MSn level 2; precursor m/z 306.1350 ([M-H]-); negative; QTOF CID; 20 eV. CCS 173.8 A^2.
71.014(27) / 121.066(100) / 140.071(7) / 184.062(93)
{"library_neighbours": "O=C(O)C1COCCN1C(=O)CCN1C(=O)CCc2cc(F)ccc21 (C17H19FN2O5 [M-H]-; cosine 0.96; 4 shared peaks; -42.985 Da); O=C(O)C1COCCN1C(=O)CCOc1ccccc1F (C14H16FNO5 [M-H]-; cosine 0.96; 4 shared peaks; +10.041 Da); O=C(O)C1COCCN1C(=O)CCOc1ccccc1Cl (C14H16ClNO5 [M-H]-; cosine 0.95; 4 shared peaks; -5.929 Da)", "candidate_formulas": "C12H17F4N5 (+0.9 ppm), C16H21NO5 (+1.0 ppm), C14H26FNOS2 (-5.6 ppm), C20H21NS (+9.1 ppm), C16H22ClN3O (-9.3 ppm); 25 CHNOPSFCl formulas within 10 ppm", "formula": "C16H21NO5", "fragments": "184.062 C8H10NO4-, 140.071 C7H10NO2-, 121.066 C8H9O-, 71.014 C3H3O2-", "groups": "carboxylic acid, amide, benzene ring, morpholine", "smiles": "O1CCN(C(=O)CCOc2cc(C)cc(C)c2)C(C(=O)O)C1", "name": "4-[3-(3,5-dimethylphenoxy)propanoyl]morpholine-3-carboxylic acid"}
